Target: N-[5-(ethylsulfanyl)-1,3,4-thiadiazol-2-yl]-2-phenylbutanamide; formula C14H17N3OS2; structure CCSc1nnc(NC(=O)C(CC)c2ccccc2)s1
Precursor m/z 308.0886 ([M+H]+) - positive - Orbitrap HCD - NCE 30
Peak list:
162.015   100 = C4H8N3S2+
119.085   19 = C9H11+
91.054   14 = C7H7+
308.089   9 = C14H18N3OS2+
133.984   5 = C2H4N3S2+
